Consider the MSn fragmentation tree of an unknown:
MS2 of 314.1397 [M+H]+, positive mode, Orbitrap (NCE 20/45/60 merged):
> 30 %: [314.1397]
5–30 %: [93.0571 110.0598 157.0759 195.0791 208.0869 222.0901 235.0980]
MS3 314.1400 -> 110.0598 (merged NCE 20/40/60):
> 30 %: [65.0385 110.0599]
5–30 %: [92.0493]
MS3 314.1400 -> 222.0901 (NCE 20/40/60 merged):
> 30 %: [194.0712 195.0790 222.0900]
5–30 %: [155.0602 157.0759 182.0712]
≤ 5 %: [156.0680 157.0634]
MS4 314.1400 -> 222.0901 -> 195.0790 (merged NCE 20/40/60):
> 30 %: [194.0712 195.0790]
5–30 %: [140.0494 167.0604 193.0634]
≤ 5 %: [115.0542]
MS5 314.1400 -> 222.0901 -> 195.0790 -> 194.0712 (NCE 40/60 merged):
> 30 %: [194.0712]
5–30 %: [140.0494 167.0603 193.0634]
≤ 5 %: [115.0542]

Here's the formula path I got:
C19H16N5+ -(C6H6N)-> C13H10N4+ -(CHN)-> C12H9N3+ -(H)-> C12H8N3+
Formula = C19H15N5
Smiles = Cc1cc(NCc2ccccn2)n2c(nc3ccccc32)c1C#N
